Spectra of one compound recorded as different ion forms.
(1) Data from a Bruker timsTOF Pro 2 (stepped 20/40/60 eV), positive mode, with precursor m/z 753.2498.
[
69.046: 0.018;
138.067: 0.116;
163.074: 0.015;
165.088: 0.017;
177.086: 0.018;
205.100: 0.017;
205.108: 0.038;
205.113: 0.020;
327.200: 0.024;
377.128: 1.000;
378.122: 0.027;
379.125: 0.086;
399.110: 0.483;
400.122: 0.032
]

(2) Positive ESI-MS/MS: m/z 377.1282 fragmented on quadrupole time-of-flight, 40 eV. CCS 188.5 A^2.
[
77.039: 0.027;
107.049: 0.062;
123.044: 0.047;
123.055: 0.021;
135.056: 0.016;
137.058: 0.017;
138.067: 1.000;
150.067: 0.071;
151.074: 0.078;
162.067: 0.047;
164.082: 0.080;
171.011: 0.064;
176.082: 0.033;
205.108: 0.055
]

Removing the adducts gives 376.1213 from 753.2498 as [2M+H]+; 376.1209 from 377.1282 as [M+H]+.
formula	C17H20N4O4S
fragments	from the [M+H]+ precursor, 171.011 C7H7O3S+; 164.082 C8H10N3O+; 150.067 C7H8N3O+; 138.067 C6H8N3O+; 107.049 C7H7O+
smiles	COc1ccc(S(=O)(=O)N2CCN(c3cc(C(N)=O)ccn3)CC2)cc1
name	2-[4-(4-methoxybenzenesulfonyl)piperazin-1-yl]pyridine-4-carboxamide
